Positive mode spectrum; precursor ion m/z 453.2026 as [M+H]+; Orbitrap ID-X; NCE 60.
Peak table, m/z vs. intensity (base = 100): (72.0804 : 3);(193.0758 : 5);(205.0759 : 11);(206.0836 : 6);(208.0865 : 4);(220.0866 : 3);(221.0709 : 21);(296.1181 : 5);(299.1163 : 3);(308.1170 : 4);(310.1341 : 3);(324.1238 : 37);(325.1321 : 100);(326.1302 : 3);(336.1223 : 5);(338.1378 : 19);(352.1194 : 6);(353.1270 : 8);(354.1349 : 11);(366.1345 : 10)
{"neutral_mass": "452.1961", "precursor_ion": "C26H25N6O2+", "formula": "C26H24N6O2", "class": "Benzodiazines", "smiles": "CC(C)NC(=O)COc1cccc(-c2nc(Nc3ccc4[nH]ncc4c3)c3ccccc3n2)c1"}
